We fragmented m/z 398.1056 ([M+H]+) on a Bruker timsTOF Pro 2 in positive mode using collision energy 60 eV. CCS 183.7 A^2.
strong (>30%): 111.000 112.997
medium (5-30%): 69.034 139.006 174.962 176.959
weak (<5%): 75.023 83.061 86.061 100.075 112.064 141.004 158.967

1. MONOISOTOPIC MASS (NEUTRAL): 397.0975
2. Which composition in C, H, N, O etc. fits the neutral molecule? C16H20ClN5O3S
3. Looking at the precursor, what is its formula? C16H21ClN5O3S+
4. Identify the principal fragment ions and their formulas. 174.962 C6H4ClO2S+; 158.967 C6H4ClOS+; 111.000 C6H4Cl+; 75.023 C6H3+; 69.034 C4H5O+
5. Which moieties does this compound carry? amide; sulfonamide; benzene ring; piperazine; aryl chloride
6. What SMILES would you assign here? N1(S(=O)(=O)c2ccc(Cl)cc2)CCN(C(=O)C(C)Cn2cncn2)CC1
